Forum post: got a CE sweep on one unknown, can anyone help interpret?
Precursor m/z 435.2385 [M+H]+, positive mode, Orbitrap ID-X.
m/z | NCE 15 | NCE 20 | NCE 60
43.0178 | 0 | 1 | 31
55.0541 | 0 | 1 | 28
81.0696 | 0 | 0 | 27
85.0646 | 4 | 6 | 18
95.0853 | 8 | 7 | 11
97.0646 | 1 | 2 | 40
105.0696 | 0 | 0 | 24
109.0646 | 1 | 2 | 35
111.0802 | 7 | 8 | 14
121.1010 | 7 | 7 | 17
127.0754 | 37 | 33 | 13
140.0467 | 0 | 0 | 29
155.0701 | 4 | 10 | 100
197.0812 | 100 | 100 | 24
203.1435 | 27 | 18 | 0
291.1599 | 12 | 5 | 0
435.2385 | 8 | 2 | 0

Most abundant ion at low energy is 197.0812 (C10H13O4+); at high energy it is 155.0701 (C8H11O3+).
Determine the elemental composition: C24H34O7. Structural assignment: COc1c(C)c(C(C)(O)C(O)C(C)=CC(C)=CC2(C)OC(C)C3(C)OC23)oc(=O)c1C. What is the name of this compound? Verrucosidinol.
